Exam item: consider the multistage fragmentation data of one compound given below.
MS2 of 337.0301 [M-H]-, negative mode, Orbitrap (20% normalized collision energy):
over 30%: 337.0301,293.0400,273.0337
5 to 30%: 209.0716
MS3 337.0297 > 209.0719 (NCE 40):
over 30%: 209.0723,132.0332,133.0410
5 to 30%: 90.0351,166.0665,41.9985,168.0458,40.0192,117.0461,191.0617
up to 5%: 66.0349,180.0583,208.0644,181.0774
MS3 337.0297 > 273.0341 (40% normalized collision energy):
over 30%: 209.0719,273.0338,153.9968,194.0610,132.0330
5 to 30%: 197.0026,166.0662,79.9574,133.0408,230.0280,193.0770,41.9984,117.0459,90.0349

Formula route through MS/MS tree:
C14H10FN2O5S- -(CHFO2)-> C13H9N2O3S-
Proposed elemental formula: C14H11FN2O5S. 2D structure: NC(=O)c1ccccc1NS(=O)(=O)c1ccc(C(=O)O)cc1F.
